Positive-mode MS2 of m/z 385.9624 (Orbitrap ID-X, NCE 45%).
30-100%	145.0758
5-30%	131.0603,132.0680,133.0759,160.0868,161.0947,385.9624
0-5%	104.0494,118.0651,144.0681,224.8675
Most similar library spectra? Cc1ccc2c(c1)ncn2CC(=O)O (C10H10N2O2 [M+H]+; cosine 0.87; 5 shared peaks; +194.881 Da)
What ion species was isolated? [M+H]+
Calc. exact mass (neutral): 384.9554
Elemental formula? C13H12BrN3O2S2
What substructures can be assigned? sulfonamide; pyridine; thiophene; aryl bromide
In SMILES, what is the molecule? O=S(=O)(NCCc1c[nH]c2ncccc12)c1ccc(Br)s1
Give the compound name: 5-BROMO-N-(2-{1H-PYRROLO[2,3-B]PYRIDIN-3-YL}ETHYL)THIOPHENE-2-SULFONAMIDE
